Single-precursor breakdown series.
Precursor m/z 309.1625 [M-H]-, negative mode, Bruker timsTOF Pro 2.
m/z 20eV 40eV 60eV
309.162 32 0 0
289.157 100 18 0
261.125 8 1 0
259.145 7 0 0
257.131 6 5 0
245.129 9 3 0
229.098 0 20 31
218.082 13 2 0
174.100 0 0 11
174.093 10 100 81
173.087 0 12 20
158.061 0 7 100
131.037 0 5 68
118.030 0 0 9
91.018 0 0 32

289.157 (C16H21N2O3-) is most intense at low collision energy but is overtaken by 158.061 (C10H8NO-) at high collision energy.
1. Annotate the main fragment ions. 289.157 C16H21N2O3-; 229.098 C13H13N2O2-; 218.082 C12H12NO3-; 174.093 C11H12NO-; 158.061 C10H8NO-; 131.037 C8H5NO-
2. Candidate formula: C16H23FN2O3
3. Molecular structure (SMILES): CCN(CCO)C(=O)c1ccc(NC(=O)CC(C)C)c(F)c1
